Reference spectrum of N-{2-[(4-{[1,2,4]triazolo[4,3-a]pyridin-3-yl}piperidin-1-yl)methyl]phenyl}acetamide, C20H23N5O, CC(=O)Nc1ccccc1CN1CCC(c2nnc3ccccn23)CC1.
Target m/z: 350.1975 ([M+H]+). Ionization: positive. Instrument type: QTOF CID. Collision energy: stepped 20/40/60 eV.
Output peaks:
82.0662 3 C5H8N+
106.0657 53 C7H8N+
120.0560 4 C6H6N3+
130.0659 4 C9H8N+
148.0768 30 C9H10NO+
186.1032 3 C11H12N3+
203.1299 100 C11H15N4+
350.1979 65 C20H24N5O+
CCS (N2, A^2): 184.1
